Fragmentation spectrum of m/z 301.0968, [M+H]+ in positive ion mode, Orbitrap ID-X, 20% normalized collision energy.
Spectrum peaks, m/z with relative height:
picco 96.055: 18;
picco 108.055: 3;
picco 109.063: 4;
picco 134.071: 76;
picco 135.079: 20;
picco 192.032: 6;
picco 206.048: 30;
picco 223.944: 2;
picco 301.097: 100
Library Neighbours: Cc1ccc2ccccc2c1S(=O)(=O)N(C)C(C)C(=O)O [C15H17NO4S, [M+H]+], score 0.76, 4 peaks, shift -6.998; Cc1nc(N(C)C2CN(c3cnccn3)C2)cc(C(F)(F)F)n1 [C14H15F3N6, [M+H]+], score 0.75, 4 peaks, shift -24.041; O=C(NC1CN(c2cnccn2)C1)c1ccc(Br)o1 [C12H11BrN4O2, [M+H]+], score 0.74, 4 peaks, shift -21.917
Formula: C14H13ClN6
Precursor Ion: C14H14ClN6+
Smiles: CN(c1ncc(C#N)cc1Cl)C1CN(c2cnccn2)C1
